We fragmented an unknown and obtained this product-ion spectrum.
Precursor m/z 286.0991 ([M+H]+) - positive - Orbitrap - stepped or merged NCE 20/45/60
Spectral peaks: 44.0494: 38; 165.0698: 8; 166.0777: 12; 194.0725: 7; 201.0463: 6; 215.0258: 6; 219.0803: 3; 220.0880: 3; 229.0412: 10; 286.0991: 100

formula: C17H16ClNO
smiles: CN1CC2c3ccccc3Oc3ccc(Cl)cc3C2C1
name: Asenapine
